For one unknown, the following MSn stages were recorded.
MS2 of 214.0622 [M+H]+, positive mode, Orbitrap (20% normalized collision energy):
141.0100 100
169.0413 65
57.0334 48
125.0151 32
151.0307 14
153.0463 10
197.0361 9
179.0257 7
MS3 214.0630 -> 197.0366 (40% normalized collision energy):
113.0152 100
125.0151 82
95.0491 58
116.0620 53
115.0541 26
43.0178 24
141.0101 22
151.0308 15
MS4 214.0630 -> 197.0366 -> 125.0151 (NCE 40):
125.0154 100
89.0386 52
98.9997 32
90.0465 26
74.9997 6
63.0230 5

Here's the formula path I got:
C10H13ClNO2+ -(H3N)-> C10H10ClO2+ -(C3H4O2)-> C7H6Cl+
Question: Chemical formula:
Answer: C10H12ClNO2
Question: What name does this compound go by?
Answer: 2-amino-2-(3-chlorophenyl)butanoic acid
Question: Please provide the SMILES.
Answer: CCC(N)(C(=O)O)c1cccc(Cl)c1
